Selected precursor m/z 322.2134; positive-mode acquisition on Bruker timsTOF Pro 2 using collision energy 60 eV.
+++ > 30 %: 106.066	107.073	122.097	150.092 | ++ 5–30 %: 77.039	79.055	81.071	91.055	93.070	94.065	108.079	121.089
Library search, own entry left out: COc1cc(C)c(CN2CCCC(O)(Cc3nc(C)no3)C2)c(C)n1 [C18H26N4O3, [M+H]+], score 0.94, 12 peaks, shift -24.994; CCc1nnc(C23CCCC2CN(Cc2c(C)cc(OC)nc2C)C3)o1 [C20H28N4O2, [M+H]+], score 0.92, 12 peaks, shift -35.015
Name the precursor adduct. [M+H]+
Which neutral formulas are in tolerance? C15H32NO4P (-2.4 ppm), C17H27N3O3 (+2.7 ppm), C15H29F2N3S (+3.4 ppm), C17H30ClF2N (+8.2 ppm); 15 CHNOPSFCl formulas within 10 ppm
What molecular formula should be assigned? C17H27N3O3
Top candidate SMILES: CNC(=O)CC1(O)CCCN(Cc2c(C)cc(OC)nc2C)C1
Identify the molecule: 2-{3-hydroxy-1-[(6-methoxy-2,4-dimethylpyridin-3-yl)methyl]piperidin-3-yl}-N-methylacetamide
